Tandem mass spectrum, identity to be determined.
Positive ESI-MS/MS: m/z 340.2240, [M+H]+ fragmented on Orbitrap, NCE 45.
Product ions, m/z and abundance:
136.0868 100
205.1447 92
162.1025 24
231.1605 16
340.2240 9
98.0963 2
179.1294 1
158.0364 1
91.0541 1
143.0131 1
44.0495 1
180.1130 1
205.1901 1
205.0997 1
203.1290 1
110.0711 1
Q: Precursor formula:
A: C18H26N7+
Q: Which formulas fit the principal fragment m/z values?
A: 231.1605 C13H19N4+; 205.1447 C11H17N4+; 162.1025 C9H12N3+; 136.0868 C7H10N3+
Q: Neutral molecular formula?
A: C18H25N7
Q: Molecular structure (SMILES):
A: C1CN(c2nc(C)cc(N3CCCC3)n2)CCN1c1ccc(C)nn1
